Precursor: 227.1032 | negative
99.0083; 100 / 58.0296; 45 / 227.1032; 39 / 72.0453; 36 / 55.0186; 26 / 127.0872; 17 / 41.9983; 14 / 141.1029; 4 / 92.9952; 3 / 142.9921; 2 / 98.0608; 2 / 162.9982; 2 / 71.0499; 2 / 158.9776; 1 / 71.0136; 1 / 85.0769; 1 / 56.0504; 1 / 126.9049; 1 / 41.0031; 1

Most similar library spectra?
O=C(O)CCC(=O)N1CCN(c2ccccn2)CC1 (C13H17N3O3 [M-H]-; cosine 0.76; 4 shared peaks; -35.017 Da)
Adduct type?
[M-H]-
What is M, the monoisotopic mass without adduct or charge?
228.1110
Candidate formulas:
C5H17ClN6O2 (+1.4 ppm), C10H16N2O4 (-2.3 ppm), C11H17FN2S (+3.6 ppm); 4 CHNOPSFCl formulas within 5 ppm
What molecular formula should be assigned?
C10H16N2O4
What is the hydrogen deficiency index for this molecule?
4
Translate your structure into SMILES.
C(CC(=O)O)C(=O)N1CCN(C(C)=O)CC1
Instrument:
Orbitrap ID-X, MSn scans merged into one pseudo-MS2
Energy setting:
stepped or merged NCE 20/30/40/60
